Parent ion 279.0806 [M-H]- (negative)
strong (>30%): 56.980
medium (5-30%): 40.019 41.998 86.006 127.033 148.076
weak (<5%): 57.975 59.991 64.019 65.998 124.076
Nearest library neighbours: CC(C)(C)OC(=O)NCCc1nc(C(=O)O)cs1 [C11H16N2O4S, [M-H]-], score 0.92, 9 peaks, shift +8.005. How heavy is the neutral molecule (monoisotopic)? 280.0882. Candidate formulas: C13H16N2O3S (-1.0 ppm), C11H18FO5P (+1.0 ppm), C8H16F4N2O2S (+3.6 ppm); 16 CHNOPSFCl formulas within 5 ppm. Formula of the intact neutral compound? C13H16N2O3S. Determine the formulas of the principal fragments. 127.033 C5H7N2S-; 86.006 C3H4NS-; 41.998 CNO-. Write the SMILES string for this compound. O=C(O)c1csc(CCNC(=O)C2CC=CCC2)n1. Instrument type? Orbitrap ID-X. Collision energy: NCE 60%.
